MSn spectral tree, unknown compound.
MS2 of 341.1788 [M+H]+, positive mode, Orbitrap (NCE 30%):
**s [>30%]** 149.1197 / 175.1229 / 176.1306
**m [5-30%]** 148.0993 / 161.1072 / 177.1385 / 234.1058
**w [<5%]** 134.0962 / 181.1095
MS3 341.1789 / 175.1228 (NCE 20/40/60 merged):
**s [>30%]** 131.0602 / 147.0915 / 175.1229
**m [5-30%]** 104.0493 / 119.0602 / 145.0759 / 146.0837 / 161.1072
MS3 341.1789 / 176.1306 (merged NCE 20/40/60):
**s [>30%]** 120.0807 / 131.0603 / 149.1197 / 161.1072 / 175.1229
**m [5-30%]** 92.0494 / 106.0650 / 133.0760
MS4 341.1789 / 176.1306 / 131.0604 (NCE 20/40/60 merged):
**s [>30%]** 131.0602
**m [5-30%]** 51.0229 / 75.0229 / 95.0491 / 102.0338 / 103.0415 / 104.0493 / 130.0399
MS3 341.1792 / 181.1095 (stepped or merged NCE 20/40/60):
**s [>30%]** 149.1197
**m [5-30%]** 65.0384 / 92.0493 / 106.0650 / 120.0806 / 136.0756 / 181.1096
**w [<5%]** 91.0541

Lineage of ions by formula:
C19H25N4S+, minus C8H10N2S gives C11H15N2+
C19H25N4S+, minus C8H9N2S gives C11H16N2+, minus C3H9 gives C8H7N2+
FORMULA	C19H24N4S
SMILES	CCN(CC)c1ccc(C=NNC(=S)NCc2ccccc2)cc1
NAME	4-(diethylamino)benzaldehyde N-benzylthiosemicarbazone
